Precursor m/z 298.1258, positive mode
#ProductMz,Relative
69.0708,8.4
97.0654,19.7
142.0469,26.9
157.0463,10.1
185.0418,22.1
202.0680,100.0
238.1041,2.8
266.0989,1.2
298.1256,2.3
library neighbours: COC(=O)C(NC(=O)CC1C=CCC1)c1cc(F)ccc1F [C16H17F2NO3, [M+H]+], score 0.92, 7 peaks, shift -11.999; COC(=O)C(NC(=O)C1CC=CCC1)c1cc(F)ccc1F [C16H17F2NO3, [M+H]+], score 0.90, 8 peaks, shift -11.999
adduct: [M+H]+
formula: C15H17F2NO3
fragments: 202.0680 C9H10F2NO2+, 185.0418 C9H7F2O2+, 142.0469 C7H6F2N+
smiles: COC(=O)C(NC(=O)C1CCCC1)c1cc(F)ccc1F
instrument: Bruker timsTOF Pro 2
collision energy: 20 eV
ccs: 164.3
